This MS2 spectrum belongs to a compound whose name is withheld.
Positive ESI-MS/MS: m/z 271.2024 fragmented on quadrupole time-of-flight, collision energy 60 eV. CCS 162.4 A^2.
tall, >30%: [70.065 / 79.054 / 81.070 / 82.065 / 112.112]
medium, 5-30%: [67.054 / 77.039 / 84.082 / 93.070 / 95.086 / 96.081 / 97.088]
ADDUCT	[M+H]+
NEUTRAL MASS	270.1943
FRAGMENTS	112.112 C7H14N+, 96.081 C6H10N+, 95.086 C7H11+, 82.065 C5H8N+, 81.070 C6H9+, 79.054 C6H7+, 70.065 C4H8N+, 67.054 C5H7+
FORMULA	C14H26N2O3
GROUPS	alcohol; urea
SMILES	CC(C)(O)CN(C(=O)NC1CCCOCC1)C1CC1
